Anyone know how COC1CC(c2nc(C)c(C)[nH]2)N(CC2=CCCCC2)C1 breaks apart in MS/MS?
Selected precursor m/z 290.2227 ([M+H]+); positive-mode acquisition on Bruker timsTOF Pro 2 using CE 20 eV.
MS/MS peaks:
97.076:17[C5H9N2+] 100.076:6[C5H10NO+] 162.128:7[C11H16N+] 194.155:100[C12H20NO+] 258.197:2[C16H24N3+] 290.223:25[C17H28N3O+]
CCS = 168.4
